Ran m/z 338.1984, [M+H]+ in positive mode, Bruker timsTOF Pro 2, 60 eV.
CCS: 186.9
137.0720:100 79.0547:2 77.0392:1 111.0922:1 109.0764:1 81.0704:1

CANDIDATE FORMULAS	C17H28N3O2P (-2.3 ppm), C19H23N5O (+2.6 ppm), C13H25F2N5O3 (-4.2 ppm), C16H27N5OS (-7.4 ppm); 22 CHNOPSFCl formulas within 10 ppm
FORMULA	C19H23N5O
RDBE	11
SMILES	CCCc1c(NC(=O)c2c(C)nn(C)c2C)cnn1-c1ccccc1
